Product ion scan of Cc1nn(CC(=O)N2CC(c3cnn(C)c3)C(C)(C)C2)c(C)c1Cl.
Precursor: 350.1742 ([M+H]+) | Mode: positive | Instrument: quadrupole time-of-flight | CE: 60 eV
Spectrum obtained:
S, > 30 %: [143.037 [C6H8ClN2+] / 95.061 [C5H7N2+]]
M, 5–30 %: [116.026 / 102.011 / 80.050 [C5H6N+] / 77.039 [C6H5+] / 81.058 [C5H7N+] / 107.061 [C6H7N2+]]
W, ≤ 5 %: [79.055 [C6H7+] / 108.069 [C6H8N2+] / 109.076 [C6H9N2+] / 147.092 [C9H11N2+] / 75.000 / 133.077 [C8H9N2+]]
